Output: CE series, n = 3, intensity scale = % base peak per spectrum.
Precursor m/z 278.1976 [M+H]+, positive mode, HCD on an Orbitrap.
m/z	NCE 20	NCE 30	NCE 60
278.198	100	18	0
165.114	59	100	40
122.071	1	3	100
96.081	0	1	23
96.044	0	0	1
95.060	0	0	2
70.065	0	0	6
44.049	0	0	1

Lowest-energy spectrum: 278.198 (C14H24N5O+) on top. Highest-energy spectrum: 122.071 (C6H8N3+) on top.
FRAGMENTS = 165.114 C8H13N4+, 122.071 C6H8N3+, 96.081 C6H10N+
FORMULA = C14H23N5O
SMILES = c1(C2CCN(CC(=O)N3CCCCC3)CC2)ncn[nH]1
